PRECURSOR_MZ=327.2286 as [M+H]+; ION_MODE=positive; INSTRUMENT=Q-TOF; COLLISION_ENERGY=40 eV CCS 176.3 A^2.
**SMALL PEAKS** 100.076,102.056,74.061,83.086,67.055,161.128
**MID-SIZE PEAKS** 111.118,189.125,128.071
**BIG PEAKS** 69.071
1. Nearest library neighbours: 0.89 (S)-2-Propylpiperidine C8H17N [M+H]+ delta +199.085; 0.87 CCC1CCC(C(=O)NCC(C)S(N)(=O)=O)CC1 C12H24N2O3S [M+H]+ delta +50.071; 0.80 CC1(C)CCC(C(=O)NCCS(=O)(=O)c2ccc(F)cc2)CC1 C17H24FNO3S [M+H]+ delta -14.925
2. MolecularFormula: C17H30N2O4
3. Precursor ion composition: C17H31N2O4+
4. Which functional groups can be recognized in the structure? carboxylic acid; amide; tertiary amine; morpholine
5. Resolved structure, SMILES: CC(C)CC1(C(=O)N2CCOC(CN(C)CC(=O)O)C2)CCC1
